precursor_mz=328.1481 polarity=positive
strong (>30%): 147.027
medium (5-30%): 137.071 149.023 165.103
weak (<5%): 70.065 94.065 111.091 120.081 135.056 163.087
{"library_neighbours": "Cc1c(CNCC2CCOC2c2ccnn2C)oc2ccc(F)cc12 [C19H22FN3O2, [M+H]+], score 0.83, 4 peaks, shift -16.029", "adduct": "[M+H]+", "candidate_formulas": "C10H23ClFN7S (0.0 ppm), C18H21N3OS (+0.9 ppm), C14H24ClF2NO3 (-1.4 ppm), C19H22NO2P (+6.1 ppm), C12H21ClF3N5 (-9.0 ppm); 41 CHNOPSFCl formulas within 10 ppm", "formula": "C18H21N3OS", "smiles": "O=C(NCc1csc2ccccc12)N1CCC(N2CC=CC2)C1", "name": "N-[(1-benzothiophen-3-yl)methyl]-3-(2,5-dihydro-1H-pyrrol-1-yl)pyrrolidine-1-carboxamide", "instrument": "Bruker timsTOF Pro 2", "collision_energy": "40 eV", "ccs": "169.3"}
